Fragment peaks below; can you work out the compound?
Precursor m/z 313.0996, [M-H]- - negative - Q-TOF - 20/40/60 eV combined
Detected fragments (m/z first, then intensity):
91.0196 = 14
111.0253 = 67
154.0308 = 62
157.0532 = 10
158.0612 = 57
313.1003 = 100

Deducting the [M-H]- adduct from the precursor gives 313.0996 + 1.0073 = 314.1069 Da.
For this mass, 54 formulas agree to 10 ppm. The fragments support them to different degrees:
C17H15FN2O3 +0.7 ppm, 100%
C13H14N8S +2.1 ppm, 100%
C20H14N2O2 +4.3 ppm, 100%
C15H15ClN6 +7.0 ppm, 100%
Coverage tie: C17H15FN2O3 and C13H14N8S. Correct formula C17H15FN2O3, mass error +0.7 ppm, RDBE 11.
The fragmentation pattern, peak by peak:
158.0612 C10H8NO-, loss of C7H6FNO2
157.0532 C10H7NO-, loss of C7H7FNO2
154.0308 C7H5FNO2-, loss of C10H9NO
111.0253 C6H4FO-, loss of C11H10N2O2
Structure: CC(NC(=O)c1c(O)cccc1F)c1ccc2c(c1)CC(=O)N2 (C17H15FN2O3).
